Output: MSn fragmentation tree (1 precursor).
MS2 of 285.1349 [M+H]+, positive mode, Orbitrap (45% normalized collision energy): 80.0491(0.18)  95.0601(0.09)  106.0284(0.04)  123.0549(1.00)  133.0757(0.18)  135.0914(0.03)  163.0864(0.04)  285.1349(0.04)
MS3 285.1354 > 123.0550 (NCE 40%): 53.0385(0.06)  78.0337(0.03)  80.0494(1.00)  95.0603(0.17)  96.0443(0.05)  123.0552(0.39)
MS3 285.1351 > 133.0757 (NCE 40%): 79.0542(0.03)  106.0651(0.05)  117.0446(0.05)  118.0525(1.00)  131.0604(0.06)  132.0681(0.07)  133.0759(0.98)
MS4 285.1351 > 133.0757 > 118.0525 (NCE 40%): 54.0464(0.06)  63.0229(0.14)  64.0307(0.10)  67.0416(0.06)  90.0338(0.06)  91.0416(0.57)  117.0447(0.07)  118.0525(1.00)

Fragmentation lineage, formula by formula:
C15H17N4O2+ -(C9H10N2O)-> C6H7N2O+
C15H17N4O2+ -(C7H8N2O2)-> C8H9N2+ -(CH3)-> C7H6N2+
FORMULA: C15H16N4O2
SMILES: O=C(NC1(c2ncccn2)CCOCC1)c1ccncc1
